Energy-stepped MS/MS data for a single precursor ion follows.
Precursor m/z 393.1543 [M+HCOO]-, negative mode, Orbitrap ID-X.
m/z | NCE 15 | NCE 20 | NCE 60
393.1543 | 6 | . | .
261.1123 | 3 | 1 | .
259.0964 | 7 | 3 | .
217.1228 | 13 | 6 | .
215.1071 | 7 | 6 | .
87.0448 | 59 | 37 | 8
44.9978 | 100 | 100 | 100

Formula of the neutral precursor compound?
C19H24O6
Chemical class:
Prenol lipids / Terpene lactones
Biosynthetic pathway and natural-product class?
Terpenoids; Sesquiterpenoids; Germacrane sesquiterpenoids
Assigned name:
tagitinin C
Which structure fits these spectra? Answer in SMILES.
C=C1C(=O)OC2C=C(C)C(=O)C=CC(C)(O)CC(OC(=O)C(C)C)C12
